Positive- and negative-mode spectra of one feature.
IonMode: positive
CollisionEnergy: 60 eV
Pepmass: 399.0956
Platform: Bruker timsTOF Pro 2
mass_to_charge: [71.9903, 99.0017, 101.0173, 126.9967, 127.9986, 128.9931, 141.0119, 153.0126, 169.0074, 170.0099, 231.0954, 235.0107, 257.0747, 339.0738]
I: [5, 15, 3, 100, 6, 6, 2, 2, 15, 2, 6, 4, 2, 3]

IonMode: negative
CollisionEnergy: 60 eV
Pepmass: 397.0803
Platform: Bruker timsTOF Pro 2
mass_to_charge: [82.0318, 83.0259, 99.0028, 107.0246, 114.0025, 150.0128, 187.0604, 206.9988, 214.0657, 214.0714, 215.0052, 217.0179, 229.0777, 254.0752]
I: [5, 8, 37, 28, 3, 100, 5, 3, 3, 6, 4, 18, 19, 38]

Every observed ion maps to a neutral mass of 398.0883 from 399.0956 as [M+H]+; 398.0876 from 397.0803 as [M-H]-.
Q: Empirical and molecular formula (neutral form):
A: C19H18N4O2S2
Q: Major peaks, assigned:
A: from the [M-H]- precursor, 150.0128 C6H4N3S-; 114.0025 C4H4NOS-; 99.0028 C3H3N2S-
Q: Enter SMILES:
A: CC(=O)Nc1nc(C(=O)Nc2nc3c(s2)CC(c2ccccc2)CC3)cs1
